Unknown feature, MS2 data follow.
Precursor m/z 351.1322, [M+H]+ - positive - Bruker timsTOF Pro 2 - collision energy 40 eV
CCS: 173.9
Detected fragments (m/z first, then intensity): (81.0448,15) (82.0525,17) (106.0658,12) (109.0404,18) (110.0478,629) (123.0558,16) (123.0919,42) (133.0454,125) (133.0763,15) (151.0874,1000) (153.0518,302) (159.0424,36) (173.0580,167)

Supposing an [M+H]+ ion, M works out to 351.1322 - 1.0073 = 350.1249 Da.
Taking C18H17F3N2O2 from the 88 candidates at 10 ppm (+2.0 ppm error, RDBE 10).
Diagnostic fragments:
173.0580 C9H8F3+, loss of C9H10N2O2
159.0424 C8H6F3+, loss of C10H12N2O2
133.0454 C9H6F+, loss of C9H12F2N2O2
123.0919 C7H11N2+, loss of C11H7F3O2
110.0478 C5H6N2O+, loss of C13H12F3O
Compound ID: 1-{3-methyl-1H,2H,3H-pyrido[2,3-b][1,4]oxazin-1-yl}-3-[2-(trifluoromethyl)phenyl]propan-1-one; molecular formula C18H17F3N2O2; SMILES CC1CN(C(=O)CCc2ccccc2C(F)(F)F)c2cccnc2O1
